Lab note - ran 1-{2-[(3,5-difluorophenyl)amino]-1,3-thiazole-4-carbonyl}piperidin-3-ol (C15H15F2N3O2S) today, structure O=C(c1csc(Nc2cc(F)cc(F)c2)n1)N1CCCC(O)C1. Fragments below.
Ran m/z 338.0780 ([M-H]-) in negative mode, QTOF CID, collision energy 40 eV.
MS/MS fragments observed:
153.027 (int. 1.00)
338.078 (int. 0.36) [C15H14F2N3O2S-]
320.067 (int. 0.14) [C15H12F2N3OS-]
184.043 (int. 0.06)
113.016 (int. 0.05)
169.988 (int. 0.03)
211.015 (int. 0.03) [C9H5F2N2S-]
268.036 (int. 0.03) [C11H8F2N3OS-]
166.033 (int. 0.03) [C8H8NOS-]
177.026 (int. 0.02)
128.032 (int. 0.02) [C6H4F2N-]
184.003 (int. 0.02)
Ion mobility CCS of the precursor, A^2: 173.5
